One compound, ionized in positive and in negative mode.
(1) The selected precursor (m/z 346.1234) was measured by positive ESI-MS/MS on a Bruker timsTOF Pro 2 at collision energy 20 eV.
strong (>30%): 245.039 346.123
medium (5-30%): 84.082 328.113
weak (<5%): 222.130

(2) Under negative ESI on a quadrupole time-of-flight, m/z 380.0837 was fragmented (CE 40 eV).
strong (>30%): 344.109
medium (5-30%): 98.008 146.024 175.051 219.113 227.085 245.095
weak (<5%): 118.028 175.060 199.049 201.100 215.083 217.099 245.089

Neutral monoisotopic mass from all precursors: 345.1161 from 346.1234 as [M+H]+, 345.1143 from 380.0837 as [M+Cl]-.
Determine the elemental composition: C17H19N3O3S
Annotate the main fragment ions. from the [M+H]+ precursor, 328.113 C17H18N3O2S+, 245.039 C12H9N2O2S+, 84.082 C5H10N+
Elucidated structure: Cc1nscc1C(=O)Nc1cccc(C(=O)N2CCCC(O)C2)c1
Known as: N-[3-(3-hydroxypiperidine-1-carbonyl)phenyl]-3-methyl-1,2-thiazole-4-carboxamide
